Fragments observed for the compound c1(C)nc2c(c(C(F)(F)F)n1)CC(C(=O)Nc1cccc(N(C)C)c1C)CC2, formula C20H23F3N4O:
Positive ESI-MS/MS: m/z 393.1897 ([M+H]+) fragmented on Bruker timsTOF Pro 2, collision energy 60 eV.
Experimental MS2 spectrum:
-----
94.0662=43
104.0505=34
106.0666=98
109.0895=36
118.0662=62
119.0739=92
120.0807=96 C8H10N+
121.0770=445
127.0365=41
135.0930=179
136.1006=485
146.0848=42
148.0637=80
154.0477=84
163.0875=77 C9H11N2O+
174.0537=156 C8H7F3N+
195.0741=119
200.0564=121 C9H7F3N2+
213.0653=111 C10H8F3N2+
215.0803=1000 C10H10F3N2+
-----
Ion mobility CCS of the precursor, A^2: 198.1
